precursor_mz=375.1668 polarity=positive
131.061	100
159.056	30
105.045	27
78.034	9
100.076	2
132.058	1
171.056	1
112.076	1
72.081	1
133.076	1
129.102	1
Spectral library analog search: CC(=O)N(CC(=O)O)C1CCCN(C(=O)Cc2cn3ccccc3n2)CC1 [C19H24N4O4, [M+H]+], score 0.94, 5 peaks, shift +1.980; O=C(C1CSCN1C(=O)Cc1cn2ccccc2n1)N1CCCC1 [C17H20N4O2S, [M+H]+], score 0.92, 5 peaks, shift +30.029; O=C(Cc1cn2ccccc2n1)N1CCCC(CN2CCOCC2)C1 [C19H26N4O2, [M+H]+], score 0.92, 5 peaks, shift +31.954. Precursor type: [M+H]+. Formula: C18H22N4O5. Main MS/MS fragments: 159.056 C9H7N2O+, 131.061 C8H7N2+, 78.034 C5H4N+. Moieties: carboxylic acid, amide, pyridine, morpholine, imidazole. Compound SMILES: CC(=O)N(CC(=O)O)CC1CN(C(=O)Cc2cn3ccccc3n2)CCO1. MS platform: Bruker timsTOF Pro 2. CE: 60 eV. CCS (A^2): 184.7.
